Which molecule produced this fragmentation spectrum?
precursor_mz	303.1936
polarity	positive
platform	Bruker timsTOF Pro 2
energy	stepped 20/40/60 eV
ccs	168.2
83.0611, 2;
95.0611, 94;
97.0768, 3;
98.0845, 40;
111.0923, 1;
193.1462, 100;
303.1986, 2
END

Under [M+H]+, neutral M equals 303.1936 - 1.0073 = 302.1863 Da.
formula_candidates=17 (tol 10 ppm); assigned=C15H22N6O; error=+2.7 ppm; rdbe=8
Subformula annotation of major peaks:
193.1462 C10H17N4+, loss of C5H6N2O
98.0845 C5H10N2+, loss of C10H13N4O
97.0768 C5H9N2+, loss of C10H14N4O
95.0611 C5H7N2+, loss of C10H16N4O
Matched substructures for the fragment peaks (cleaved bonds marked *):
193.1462 *C1CN(Cc2ccnn2C)CCN1C
98.0845 *C1CN(*)CCN1C
97.0768 *Cc1ccnn1C
95.0611 *Cc1ccnn1C
Record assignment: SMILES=CN1CCN(Cc2ccnn2C)CC1c1nc(C2CC2)no1; formula=C15H22N6O
